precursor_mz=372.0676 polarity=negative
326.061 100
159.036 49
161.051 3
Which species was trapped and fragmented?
[M+HCOO]-
Predicted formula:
C13H14FN3O4S
Determine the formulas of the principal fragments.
326.061 C13H13FN3O4S-, 159.036 C9H4FN2-
Structure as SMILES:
O=S(=O)(c1cnn(-c2ccccc2F)c1)N1CC(O)C(O)C1
Instrument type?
Bruker timsTOF Pro 2
Collision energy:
20/40/60 eV combined
Collision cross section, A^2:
174.9
